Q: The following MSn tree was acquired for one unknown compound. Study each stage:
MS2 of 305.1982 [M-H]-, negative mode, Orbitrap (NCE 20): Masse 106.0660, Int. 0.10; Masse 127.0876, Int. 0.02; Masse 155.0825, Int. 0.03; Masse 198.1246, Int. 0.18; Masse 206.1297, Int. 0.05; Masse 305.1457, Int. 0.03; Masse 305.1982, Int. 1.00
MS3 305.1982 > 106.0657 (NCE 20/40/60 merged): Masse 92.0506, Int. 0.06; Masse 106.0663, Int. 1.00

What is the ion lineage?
C16H25N4O2- -(C9H17N3O2)-> C7H8N-
Formula: C16H26N4O2
Smiles: CC(C)C(N)C(=O)NCC(=O)NCCN(C)c1ccccc1
